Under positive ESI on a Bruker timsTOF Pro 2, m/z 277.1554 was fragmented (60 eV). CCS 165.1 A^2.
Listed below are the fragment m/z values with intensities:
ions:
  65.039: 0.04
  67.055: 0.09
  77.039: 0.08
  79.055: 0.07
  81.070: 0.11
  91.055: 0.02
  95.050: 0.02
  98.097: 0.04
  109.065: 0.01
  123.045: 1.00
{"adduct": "[M+H]+", "neutral_mass": "276.1474", "precursor_ion": "C15H21N2O3+", "fragments": "123.045 C7H7O2+, 98.097 C6H12N+, 81.070 C6H9+, 79.055 C6H7+, 77.039 C6H5+, 67.055 C5H7+, 65.039 C5H5+", "formula": "C15H20N2O3", "rdbe": "7", "groups": "amide, lactam, piperazine, furan", "smiles": "Cc1cc(C)c(C(=O)N2CC(=O)NC3CCCCC32)o1"}
